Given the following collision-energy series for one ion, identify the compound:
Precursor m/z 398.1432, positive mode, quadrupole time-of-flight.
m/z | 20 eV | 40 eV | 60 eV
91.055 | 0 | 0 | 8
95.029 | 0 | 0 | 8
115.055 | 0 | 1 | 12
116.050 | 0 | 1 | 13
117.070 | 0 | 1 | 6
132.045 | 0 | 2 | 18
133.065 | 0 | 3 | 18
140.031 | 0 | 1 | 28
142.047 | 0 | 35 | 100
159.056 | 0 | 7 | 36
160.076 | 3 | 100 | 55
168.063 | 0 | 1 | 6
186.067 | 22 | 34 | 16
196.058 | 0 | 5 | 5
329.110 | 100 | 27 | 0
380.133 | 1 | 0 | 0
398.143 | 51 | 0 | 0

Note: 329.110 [C18H15F2N2O2+] is the top peak at low CE, replaced by 142.047 [C7H6F2N+] once the energy is high.
ADDUCT	[M+H]+
FRAGMENTS	329.110 C18H15F2N2O2+; 142.047 C7H6F2N+; 140.031 C7H4F2N+; 132.045 C8H6NO+
FORMULA	C20H17F2N5O2
SMILES	O=C(NC1CCN(c2c(F)cccc2F)C1=O)c1ccccc1Cn1cncn1
